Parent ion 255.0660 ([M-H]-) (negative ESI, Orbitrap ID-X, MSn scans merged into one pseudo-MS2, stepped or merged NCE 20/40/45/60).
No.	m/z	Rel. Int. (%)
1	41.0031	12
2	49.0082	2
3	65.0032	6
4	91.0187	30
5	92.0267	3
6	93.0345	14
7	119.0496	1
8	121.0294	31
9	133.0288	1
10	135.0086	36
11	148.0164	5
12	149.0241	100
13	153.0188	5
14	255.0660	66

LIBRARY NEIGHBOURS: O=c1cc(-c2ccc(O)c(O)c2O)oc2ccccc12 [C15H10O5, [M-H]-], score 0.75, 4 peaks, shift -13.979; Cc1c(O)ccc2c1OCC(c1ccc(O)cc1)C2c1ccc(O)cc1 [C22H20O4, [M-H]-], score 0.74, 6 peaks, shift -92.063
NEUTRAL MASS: 256.0736
FORMULA: C15H12O4
CLASS: Phenylpropanoids and polyketides > Isoflavonoids > Isoflavans
NAME: s-dihydrodaidzein
SMILES: O=C1c2ccc(O)cc2OCC1c1ccc(O)cc1
